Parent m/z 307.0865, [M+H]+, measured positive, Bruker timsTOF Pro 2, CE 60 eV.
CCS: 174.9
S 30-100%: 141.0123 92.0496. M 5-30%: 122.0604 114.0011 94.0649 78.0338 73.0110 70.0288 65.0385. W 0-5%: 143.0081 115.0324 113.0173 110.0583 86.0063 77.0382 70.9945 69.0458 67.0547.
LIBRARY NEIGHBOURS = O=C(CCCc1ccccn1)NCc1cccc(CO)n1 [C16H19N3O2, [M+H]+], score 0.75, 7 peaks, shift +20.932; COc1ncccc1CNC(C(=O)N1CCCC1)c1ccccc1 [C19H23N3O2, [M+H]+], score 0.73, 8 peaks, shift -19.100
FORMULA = C13H14N4O3S
FRAGMENTS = 141.0123 C5H5N2OS+; 94.0649 C6H8N+; 92.0496 C6H6N+
SMILES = COc1ncccc1CNC(=O)C(=O)Nc1nc(C)cs1
